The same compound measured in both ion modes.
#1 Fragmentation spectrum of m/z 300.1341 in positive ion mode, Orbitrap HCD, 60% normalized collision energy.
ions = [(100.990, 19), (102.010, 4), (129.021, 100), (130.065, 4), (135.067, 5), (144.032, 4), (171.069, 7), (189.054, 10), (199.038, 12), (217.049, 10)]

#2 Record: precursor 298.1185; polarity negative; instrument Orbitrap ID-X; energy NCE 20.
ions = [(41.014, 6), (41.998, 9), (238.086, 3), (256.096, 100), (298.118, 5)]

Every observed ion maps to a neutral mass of 299.1268 from 300.1341 as [M+H]+, 299.1258 from 298.1185 as [M-H]-.
- Formula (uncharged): C11H18ClN7O
- Can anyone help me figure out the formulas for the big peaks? from the [M-H]- precursor, 238.086 C10H13ClN5-; 41.998 CNO-; 41.014 CHN2-
- To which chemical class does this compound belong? Organoheterocyclic compounds > Diazines > Pyrazines
- Predicted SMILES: CCN(c1nc(N)c(C(=O)N=C(N)N)nc1Cl)C(C)C
- Which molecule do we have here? EIPA
